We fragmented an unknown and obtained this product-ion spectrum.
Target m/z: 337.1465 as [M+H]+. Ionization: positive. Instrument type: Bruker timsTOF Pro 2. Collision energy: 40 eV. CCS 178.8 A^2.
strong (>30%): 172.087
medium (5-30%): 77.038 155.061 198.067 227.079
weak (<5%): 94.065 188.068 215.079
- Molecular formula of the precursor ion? C19H18FN4O+
- Write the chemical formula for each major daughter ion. 198.067 C11H8N3O+; 172.087 C10H10N3+; 155.061 C10H7N2+
- Fragment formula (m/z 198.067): C11H8N3O+
- Elemental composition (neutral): C19H17FN4O
- Anyone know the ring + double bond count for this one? 13
- Deduced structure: O=C(NCCc1ccc(F)cc1)Nc1ccc(-c2ccccc2)nn1
